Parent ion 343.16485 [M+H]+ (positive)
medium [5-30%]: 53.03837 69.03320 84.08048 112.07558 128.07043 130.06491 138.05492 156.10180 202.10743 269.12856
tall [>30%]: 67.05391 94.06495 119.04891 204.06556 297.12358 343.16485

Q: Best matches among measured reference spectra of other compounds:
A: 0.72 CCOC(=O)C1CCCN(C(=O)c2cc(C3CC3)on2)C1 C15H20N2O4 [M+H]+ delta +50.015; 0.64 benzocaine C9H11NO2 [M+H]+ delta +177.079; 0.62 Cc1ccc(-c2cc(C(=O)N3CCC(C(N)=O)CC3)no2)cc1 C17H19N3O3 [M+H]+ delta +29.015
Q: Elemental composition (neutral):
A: C19H22N2O4
Q: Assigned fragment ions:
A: 297.12358 C17H17N2O3+; 94.06495 C6H8N+; 67.05391 C5H7+
Q: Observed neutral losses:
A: C2H6O (ethanol) to 297.12358
Q: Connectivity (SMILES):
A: N1(C(=O)c2cc(-c3ccc(C)cc3)on2)CCCC(C(=O)OCC)C1
Q: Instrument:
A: Orbitrap ID-X
Q: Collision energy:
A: NCE 20/30/60 merged
